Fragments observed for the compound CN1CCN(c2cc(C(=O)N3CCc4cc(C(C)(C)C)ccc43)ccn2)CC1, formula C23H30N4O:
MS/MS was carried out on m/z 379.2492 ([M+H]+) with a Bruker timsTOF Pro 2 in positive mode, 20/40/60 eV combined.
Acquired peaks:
[
* 119.062 -> 0.022 (C7H7N2+)
* 120.069 -> 0.345 (C7H8N2+)
* 146.085 -> 0.053 (C9H10N2+)
* 149.072 -> 0.023 (C8H9N2O+)
* 160.113 -> 0.073 (C11H14N+)
* 266.130 -> 0.028 (C16H16N3O+)
* 322.193 -> 0.900 (C20H24N3O+)
* 348.208 -> 0.050 (C22H26N3O+)
* 379.251 -> 1.000 (C23H31N4O+)
]
CCS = 207.3
